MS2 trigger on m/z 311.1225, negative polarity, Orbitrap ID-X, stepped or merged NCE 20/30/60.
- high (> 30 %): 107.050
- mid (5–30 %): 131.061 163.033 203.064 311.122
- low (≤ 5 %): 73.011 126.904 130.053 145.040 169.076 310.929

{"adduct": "[M-H]-", "formula": "C18H20N2OS", "smiles": "Cc1cccc(OCCCSCc2nc3ccccc3[nH]2)c1"}
